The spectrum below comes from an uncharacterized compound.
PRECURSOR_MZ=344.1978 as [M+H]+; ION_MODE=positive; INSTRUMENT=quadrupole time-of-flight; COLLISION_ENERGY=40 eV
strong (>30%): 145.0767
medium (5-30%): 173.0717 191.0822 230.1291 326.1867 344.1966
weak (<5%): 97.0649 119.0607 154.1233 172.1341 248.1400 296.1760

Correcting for [M+H]+, the parent compound comes out at 344.1978 - 1.0073 = 343.1905 Da.
Only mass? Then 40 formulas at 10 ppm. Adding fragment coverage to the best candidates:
C19H25N3O3 +2.7 ppm, 100%
C13H26N7O2P +5.7 ppm, 85%
C12H22FN9O2 +7.2 ppm, 85%
With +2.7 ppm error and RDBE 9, C19H25N3O3 fits the fragments better than the alternatives.
So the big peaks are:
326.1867 C19H24N3O2+, loss of water (H2O)
230.1291 C13H16N3O+, loss of C6H10O2
173.0717 C10H9N2O+, loss of C9H17NO2
172.1341 C9H18NO2+, loss of C10H8N2O
145.0767 C9H9N2+, loss of C10H17NO3
97.0649 C6H9O+, loss of C13H17N3O2
Fragmentation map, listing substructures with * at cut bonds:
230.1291 *C(C)CN(*)C(=O)Cc1cn2cccc(C)c2n1
173.0717 *C(=O)Cc1cn2cccc(C)c2n1
172.1341 *N1CC(C)OC2(CCOCC2)C1
145.0767 *Cc1cn2cccc(C)c2n1
Spectrum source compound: Cc1cccn2cc(CC(=O)N3CC(C)OC4(CCOCC4)C3)nc12, C19H25N3O3.
